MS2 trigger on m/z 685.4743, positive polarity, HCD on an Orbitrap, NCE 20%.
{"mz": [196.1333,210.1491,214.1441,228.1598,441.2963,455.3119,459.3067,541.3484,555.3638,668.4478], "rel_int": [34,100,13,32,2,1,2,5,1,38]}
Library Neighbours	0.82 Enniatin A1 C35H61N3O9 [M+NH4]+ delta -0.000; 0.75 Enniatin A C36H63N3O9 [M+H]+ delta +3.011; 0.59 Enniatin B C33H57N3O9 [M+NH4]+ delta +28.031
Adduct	[M+NH4]+
Formula	C35H61N3O9
Fragments	668.4478 C35H62N3O9+
Smiles	CCC(C)C1C(=O)OC(C(C)C)C(=O)N(C)C(C(C)C)C(=O)OC(C(C)C)C(=O)N(C)C(C(C)C)C(=O)OC(CC(C)C)C(=O)N1C
